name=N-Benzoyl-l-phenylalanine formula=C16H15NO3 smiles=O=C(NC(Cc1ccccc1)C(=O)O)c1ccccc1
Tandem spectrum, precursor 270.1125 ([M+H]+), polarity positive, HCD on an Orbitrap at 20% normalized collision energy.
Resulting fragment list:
M (5–30 %): 120.0804, 224.1072
S (> 30 %): 105.0331
